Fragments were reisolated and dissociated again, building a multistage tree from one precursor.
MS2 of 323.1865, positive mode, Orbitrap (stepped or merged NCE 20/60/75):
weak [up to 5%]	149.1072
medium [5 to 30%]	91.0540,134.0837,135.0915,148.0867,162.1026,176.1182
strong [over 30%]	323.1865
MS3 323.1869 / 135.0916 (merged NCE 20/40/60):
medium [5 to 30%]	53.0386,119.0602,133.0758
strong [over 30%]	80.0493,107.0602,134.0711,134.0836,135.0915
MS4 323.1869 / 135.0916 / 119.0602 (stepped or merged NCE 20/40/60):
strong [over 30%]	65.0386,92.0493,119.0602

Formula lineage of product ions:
C19H23N4O+, minus C11H12N2O gives C8H11N2+, minus CH4 gives C7H7N2+
- Selected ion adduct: [M+H]+
- Which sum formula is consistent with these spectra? C19H22N4O
- Tentative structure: O=C1CN(c2ncnc3c2CCCC3)CCN1Cc1ccccc1
